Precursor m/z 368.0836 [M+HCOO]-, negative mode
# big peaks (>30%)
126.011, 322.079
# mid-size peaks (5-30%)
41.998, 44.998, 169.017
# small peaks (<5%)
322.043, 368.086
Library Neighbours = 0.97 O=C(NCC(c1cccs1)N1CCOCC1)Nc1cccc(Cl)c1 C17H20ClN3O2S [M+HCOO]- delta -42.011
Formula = C15H18ClN3OS
Precursor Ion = C16H19ClN3O3S-
Fragments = 322.079 C15H17ClN3OS-; 169.017 C7H6ClN2O-; 126.011 C6H5ClN-
Smiles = CN(C)C(CNC(=O)Nc1ccc(Cl)cc1)c1cccs1
Instrument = Orbitrap ID-X
Collision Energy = stepped or merged NCE 15/20/60
